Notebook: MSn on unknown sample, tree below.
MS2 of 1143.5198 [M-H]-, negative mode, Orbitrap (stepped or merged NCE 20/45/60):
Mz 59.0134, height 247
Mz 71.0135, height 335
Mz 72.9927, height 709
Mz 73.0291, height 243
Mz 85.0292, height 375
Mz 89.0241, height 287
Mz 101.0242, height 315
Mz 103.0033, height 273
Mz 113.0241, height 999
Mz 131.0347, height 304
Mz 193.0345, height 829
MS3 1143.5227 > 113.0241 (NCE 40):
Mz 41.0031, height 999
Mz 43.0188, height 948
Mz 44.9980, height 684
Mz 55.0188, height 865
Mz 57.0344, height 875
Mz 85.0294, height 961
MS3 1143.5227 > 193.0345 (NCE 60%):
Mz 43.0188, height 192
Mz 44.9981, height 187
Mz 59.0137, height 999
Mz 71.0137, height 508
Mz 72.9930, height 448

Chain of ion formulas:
C55H83O25- -(C50H78O22)-> C5H5O3-
C55H83O25- -(C49H74O18)-> C6H9O7-
Neutral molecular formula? C55H84O25. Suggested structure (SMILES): CC(=O)OC1C(C)OC(OC(=O)C23CCC(C)(C)CC2C2=CCC4C5(C)CC(O)C(OC6OC(C(=O)O)C(O)C(O)C6O)C(C)(C(=O)O)C5CCC4(C)C2(C)CC3)C(OC2OC(C)C(O)C(O)C2O)C1OC1OCC(O)(CO)C1O.
